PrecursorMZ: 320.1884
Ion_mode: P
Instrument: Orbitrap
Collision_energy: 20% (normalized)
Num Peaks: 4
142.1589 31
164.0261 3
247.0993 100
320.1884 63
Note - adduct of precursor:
[M+H]+
Candidate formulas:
C8H24ClF2N9 (0.0 ppm), C18H26ClN3 (-1.3 ppm), C16H30FNS2 (+2.4 ppm), C13H23F2N5O2 (-2.7 ppm), C14H27FN3O2P (-4.3 ppm); 10 CHNOPSFCl formulas within 5 ppm
Composition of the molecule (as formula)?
C18H26ClN3
So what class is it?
Quinolines and derivatives / Aminoquinolines and derivatives
Report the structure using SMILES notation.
CCN(CC)CCCC(C)Nc1ccnc2cc(Cl)ccc12
What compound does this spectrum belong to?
Chloroquine
